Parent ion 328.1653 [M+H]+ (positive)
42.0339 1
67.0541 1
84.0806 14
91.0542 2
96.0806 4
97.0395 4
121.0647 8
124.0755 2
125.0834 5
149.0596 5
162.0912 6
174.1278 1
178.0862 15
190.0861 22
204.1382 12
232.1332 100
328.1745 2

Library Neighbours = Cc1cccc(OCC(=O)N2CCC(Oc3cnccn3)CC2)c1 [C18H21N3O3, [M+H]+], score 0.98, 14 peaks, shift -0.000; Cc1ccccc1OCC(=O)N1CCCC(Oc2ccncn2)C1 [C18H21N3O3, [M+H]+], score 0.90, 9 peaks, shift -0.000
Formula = C18H21N3O3
Smiles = Cc1ccccc1OCC(=O)N1CCC(Oc2cccnn2)CC1
Instrument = Orbitrap ID-X
Collision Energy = 20% (normalized)
